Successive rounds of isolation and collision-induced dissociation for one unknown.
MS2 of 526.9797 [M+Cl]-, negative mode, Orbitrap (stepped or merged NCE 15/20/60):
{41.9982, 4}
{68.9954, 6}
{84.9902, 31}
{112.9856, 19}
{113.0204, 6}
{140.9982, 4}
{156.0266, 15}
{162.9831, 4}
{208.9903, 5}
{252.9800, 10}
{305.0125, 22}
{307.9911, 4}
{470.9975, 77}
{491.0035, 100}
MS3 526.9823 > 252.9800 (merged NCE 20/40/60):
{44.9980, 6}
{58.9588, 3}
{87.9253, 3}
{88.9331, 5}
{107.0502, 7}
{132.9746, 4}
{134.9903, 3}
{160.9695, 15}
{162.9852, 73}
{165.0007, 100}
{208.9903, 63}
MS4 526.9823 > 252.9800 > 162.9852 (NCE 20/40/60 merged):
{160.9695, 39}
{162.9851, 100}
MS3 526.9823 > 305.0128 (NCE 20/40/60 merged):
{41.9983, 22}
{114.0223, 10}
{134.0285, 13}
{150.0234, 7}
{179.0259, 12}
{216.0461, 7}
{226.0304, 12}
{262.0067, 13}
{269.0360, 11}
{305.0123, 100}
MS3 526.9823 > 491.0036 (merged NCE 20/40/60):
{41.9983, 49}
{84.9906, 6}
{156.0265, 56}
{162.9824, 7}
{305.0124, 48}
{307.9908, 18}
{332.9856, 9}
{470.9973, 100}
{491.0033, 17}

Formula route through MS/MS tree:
C17H9Cl2F8N2O4- -(ClH)-> C17H8ClF8N2O4-
Write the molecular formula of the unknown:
C17H9ClF8N2O4
Proposed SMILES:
O=C(NC(=O)c1c(F)cccc1F)Nc1ccc(OC(F)(F)C(F)OC(F)(F)F)c(Cl)c1
Compound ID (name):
Novaluron
